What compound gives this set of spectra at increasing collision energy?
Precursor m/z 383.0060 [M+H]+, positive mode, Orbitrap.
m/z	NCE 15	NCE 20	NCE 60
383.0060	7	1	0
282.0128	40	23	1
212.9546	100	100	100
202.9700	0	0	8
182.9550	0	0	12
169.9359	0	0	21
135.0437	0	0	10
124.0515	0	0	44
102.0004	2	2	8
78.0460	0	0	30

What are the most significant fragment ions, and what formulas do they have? 282.0128 C12H13BrNO2+, 212.9546 C8H6BrO2+, 169.9359 C6H3BrO+, 135.0437 C8H7O2+, 78.0460 C6H6+. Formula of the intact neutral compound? C15H15BrN2O3S. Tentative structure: COc1ccc(Br)c(C(=O)N2CCC(Oc3nccs3)C2)c1.
